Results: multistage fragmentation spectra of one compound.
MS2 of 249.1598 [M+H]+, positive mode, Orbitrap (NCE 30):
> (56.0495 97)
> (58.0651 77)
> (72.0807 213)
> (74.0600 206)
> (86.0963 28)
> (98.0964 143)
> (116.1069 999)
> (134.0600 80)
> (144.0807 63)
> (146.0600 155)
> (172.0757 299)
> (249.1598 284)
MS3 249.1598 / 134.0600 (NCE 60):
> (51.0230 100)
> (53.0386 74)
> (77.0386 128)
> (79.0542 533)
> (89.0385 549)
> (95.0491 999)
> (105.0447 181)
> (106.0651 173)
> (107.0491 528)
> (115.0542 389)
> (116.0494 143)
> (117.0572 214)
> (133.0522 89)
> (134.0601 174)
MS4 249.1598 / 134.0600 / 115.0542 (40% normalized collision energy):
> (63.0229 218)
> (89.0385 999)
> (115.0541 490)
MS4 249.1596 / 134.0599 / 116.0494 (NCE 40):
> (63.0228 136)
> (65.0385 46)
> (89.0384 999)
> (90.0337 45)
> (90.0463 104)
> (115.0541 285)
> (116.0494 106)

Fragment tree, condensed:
C14H21N2O2+, minus C6H13NO gives C8H8NO+, minus H2O gives C8H6N+
Suggest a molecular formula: C14H20N2O2
Structure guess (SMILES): C(O)(CNC(C)C)COc1cccc2[nH]ccc12
Identified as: pindolol
